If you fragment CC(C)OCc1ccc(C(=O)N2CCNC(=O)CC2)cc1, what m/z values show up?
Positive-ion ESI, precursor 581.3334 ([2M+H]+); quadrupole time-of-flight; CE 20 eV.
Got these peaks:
177.0918, 60
231.1137, 159
291.1713, 999
CCS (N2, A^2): 229.7
